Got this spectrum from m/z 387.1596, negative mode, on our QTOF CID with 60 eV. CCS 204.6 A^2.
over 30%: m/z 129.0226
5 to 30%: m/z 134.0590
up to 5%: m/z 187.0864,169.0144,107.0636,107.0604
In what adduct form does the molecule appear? [M-H]-
Formulas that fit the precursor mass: C20H25ClN4O2 (+0.7 ppm), C22H25FO5 (-4.4 ppm), C18H29O7P (+4.6 ppm), C26H22F2O (+7.7 ppm); 107 CHNOPSFCl formulas within 10 ppm
So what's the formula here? C20H25ClN4O2
Sum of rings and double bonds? 10
Structure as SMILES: Cc1ccc(C(=O)N2CCC(NC(=O)Cn3nc(C)c(Cl)c3C)CC2)cc1
